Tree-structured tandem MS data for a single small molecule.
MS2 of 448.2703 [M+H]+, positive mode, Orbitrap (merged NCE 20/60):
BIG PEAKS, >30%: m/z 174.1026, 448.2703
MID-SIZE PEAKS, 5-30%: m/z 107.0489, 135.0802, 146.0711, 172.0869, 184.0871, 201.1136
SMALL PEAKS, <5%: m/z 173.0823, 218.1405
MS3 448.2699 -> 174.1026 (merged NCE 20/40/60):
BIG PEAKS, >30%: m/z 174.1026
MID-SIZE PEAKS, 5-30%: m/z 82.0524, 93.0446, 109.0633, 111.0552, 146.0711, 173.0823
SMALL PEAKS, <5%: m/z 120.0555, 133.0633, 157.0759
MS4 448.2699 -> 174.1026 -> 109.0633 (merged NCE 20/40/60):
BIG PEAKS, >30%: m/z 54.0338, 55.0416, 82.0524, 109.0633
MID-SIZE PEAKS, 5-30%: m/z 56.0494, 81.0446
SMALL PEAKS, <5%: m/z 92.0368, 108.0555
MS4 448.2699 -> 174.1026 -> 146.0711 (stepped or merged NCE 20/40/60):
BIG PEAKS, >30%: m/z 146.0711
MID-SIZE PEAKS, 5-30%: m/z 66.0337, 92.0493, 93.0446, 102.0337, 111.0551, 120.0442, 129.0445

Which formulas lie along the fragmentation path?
C26H34N5O2+ -(C16H22N2O2)-> C10H12N3+ -(C2H4)-> C8H8N3+
formula: C26H33N5O2
class: Benzenoids > Benzene and substituted derivatives
smiles: CCOc1ccc(CC(=O)N2CCC3(CC2)Nc2cccnc2N=C3NC2CCCC2)cc1
name: 1-[3'-(CYCLOPENTYLAMINO)-1'H-SPIRO[PIPERIDINE-4,2'-PYRIDO[2,3-B]PYRAZIN]-1-YL]-2-(4-ETHOXYPHENYL)ETHAN-1-ONE
